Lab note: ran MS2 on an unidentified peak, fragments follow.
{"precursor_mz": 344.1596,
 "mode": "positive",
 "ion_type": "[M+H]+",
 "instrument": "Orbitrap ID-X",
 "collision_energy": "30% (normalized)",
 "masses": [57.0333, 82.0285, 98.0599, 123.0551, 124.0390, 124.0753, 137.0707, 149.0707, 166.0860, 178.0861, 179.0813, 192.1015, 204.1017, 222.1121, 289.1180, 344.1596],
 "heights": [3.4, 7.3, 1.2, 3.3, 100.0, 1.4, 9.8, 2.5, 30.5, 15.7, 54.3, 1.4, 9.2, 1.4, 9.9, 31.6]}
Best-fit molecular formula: C18H21N3O4. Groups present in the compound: amide, pyridine. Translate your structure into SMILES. Cc1noc(C)c1C(=O)N1CC(Oc2cc(C)n(C3CC3)c(=O)c2)C1.
